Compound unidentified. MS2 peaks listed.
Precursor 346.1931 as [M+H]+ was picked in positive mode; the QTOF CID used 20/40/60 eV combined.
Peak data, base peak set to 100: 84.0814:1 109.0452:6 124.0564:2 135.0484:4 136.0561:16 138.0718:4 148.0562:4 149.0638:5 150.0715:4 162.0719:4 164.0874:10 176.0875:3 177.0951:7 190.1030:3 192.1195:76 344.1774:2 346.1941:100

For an [M+H]+ ion, the uncharged species has mass 346.1931 - 1.0073 = 345.1858 Da.
Of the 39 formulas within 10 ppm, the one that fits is C19H24FN3O2 (+1.6 ppm, RDBE 9).
Which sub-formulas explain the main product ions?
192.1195 C12H15FN+, loss of C7H10N2O2
177.0951 C11H12FN+, loss of C8H13N2O2
164.0874 C10H11FN+, loss of C9H14N2O2
136.0561 C8H7FN+, loss of C11H18N2O2
109.0452 C7H6F+, loss of C12H19N3O2; fluorobenzyl
Solution: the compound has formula C19H24FN3O2 and SMILES Cc1cc(F)ccc1N1CCCC(N2C(=O)NC3(CCCC3)C2=O)C1.
